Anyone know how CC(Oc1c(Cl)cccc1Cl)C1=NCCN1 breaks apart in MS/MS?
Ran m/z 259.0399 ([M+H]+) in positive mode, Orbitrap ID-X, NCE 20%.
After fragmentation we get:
97.0757 (6.5) 98.0835 (100.0) 259.0403 (23.7)
